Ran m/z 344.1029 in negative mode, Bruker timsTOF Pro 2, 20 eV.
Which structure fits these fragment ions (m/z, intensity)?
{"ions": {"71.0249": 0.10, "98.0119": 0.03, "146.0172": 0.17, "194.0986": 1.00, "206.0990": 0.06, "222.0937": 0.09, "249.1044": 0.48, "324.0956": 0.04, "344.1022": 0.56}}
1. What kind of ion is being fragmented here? [M-H]-
2. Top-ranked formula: C15H15F4N3O2
3. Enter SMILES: CC(CC(=O)NCc1nc(C(F)(F)F)no1)Cc1cccc(F)c1
